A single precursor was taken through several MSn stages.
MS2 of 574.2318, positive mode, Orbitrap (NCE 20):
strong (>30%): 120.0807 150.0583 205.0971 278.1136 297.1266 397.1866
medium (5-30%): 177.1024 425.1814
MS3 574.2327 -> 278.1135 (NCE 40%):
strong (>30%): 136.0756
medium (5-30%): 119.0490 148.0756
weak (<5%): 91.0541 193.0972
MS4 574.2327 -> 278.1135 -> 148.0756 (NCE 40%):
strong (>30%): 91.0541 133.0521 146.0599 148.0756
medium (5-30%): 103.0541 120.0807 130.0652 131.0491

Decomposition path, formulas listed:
C27H36N5O7S+ -(C14H20N2O3S)-> C13H16N3O4+ -(C4H6N2O3)-> C9H10NO+
{"adduct": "[M+H]+", "formula": "C27H35N5O7S", "class": "Organic acids and derivatives > Carboxylic acids and derivatives > Amino acids, peptides, and analogues", "name": "MET-enkephalin", "smiles": "CSCCC(NC(=O)C(Cc1ccccc1)NC(=O)CNC(=O)CNC(=O)C(N)Cc1ccc(O)cc1)C(=O)O"}
